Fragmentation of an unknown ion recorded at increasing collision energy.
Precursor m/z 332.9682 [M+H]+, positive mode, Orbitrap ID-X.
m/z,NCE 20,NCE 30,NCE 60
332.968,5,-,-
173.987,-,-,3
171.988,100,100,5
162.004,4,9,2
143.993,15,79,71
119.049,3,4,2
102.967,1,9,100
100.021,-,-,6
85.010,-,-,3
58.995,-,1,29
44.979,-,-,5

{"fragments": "171.988 C6H6NOS2+, 143.993 C5H6NS2+, 58.995 C2H3S+", "formula": "C12H10Cl2N2OS2", "smiles": "Cc1csc(SCC(=O)Nc2c(Cl)cccc2Cl)n1"}
